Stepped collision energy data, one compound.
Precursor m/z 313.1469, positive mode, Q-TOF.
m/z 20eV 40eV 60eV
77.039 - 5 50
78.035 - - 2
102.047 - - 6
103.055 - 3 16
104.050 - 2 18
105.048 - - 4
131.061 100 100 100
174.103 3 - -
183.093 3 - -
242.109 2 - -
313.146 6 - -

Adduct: [M+H]+
Formula: C17H17FN4O
Smiles: CN(CC(=O)Nc1cccc(F)c1)Cc1ccc2cn[nH]c2c1
